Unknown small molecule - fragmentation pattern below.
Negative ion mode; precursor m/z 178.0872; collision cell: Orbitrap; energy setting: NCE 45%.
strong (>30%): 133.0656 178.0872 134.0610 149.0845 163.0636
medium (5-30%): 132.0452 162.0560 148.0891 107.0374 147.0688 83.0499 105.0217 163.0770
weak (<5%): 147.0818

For [M-H]- the neutral molecule weighs 178.0872 + 1.0073 = 179.0945.
With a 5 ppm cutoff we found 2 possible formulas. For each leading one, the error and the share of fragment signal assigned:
C10H13NO2 -0.8 ppm, 96%
C5H14ClN5 +3.9 ppm, 0%
The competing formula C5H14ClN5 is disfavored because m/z 133.0656, explained by C10H13NO2 as C9H9O-, is not a subformula ion of it.
C10H13NO2 is favoured by the fragmentation data (-0.8 ppm; RDBE 5).
Explained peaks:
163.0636 C9H9NO2-, loss of a methyl radical (CH3)
162.0560 C9H8NO2-, loss of CH4
149.0845 C9H11NO-, loss of CHO
148.0891 C10H12O-, loss of NO
147.0688 C9H9NO-, loss of CH3O
134.0610 C8H8NO-, loss of C2H4O
133.0656 C9H9O-, loss of CH3NO
132.0452 C8H6NO-, loss of C2H6O
107.0374 C6H5NO-, loss of C4H7O
The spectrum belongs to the C10H13NO2 compound Oc1cc(C)c(N=O)cc1C(C)C.
